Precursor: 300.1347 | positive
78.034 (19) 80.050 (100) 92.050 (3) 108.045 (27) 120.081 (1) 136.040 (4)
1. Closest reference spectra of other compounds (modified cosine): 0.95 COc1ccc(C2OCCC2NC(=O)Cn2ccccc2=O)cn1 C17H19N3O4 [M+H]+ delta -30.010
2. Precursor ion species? [M+H]+
3. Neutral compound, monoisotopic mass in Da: 299.1270
4. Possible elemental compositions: C16H17N3O3 (+1.4 ppm), C11H20F3N3OS (-1.7 ppm), C14H19F2N3S (+2.2 ppm), C9H14FN9O2 (+6.6 ppm); 32 CHNOPSFCl formulas within 10 ppm
5. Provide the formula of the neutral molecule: C16H17N3O3
6. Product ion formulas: 136.040 C7H6NO2+, 108.045 C6H6NO+, 92.050 C6H6N+, 80.050 C5H6N+, 78.034 C5H4N+
7. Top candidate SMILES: O=C(Cn1ccccc1=O)NC1CCOC1c1cccnc1
8. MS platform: Bruker timsTOF Pro 2
9. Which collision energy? 60 eV
10. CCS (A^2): 160.9
